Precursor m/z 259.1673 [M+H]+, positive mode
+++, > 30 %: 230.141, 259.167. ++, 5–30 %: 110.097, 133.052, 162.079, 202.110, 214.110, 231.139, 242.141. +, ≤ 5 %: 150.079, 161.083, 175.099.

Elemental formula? C13H18N6
Formula, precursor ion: C13H19N6+
Peak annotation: 242.141 C13H16N5+; 231.139 C11H15N6+; 230.141 C12H16N5+; 202.110 C10H12N5+; 110.097 C7H12N+
Elucidated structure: C1CCC2NCCC2N1c1ncnc2c1cnn2C
Identified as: rac-4-[(3aR,7aR)-octahydro-1H-pyrrolo[3,2-b]pyridin-4-yl]-1-methyl-1H-pyrazolo[3,4-d]pyrimidine
Instrument: Bruker timsTOF Pro 2
Collision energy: stepped 20/40/60 eV
CCS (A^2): 156.9
